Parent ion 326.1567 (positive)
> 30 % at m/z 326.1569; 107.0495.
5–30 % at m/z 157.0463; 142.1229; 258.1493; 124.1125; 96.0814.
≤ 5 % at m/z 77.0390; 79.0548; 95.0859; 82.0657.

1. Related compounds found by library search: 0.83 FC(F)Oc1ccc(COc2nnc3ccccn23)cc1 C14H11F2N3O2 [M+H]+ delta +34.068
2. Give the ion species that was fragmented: [M+H]+
3. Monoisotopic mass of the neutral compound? 325.1489
4. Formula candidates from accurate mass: C17H21F2NO3 (+1.5 ppm), C20H23NOS (-1.9 ppm), C12H25ClFN5S (-2.8 ppm), C12H21F6NO2 (+5.5 ppm); 33 CHNOPSFCl formulas within 10 ppm
5. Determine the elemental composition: C17H21F2NO3
6. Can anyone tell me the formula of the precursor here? C17H22F2NO3+
7. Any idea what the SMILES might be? O=C(Cc1ccc(OC(F)F)cc1)N1CCC2(CCCOC2)C1
8. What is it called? 2-[4-(difluoromethoxy)phenyl]-1-{7-oxa-2-azaspiro[4.5]decan-2-yl}ethan-1-one
9. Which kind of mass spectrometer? Bruker timsTOF Pro 2
10. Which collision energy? 20/40/60 eV combined
11. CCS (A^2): 179.6
